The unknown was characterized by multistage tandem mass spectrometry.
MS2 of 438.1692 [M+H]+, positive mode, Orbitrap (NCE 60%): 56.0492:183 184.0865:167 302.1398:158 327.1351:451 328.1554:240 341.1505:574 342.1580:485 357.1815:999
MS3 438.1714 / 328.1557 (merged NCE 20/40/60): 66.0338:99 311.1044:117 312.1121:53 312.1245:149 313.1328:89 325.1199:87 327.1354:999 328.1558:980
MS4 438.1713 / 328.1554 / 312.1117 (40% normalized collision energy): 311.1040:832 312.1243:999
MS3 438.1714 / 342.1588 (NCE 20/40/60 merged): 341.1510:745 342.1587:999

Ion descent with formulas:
C21H24N7O2S+, minus CH6N2O2S gives C20H18N5+
C21H24N7O2S+, minus CH6NO2S gives C20H18N6+
formula	C21H23N7O2S
class	Amines
smiles	Cc1ccc(Nc2nccc(N(C)c3ccc4c(C)n(C)nc4c3)n2)cc1S(N)(=O)=O
name	Pazopanib
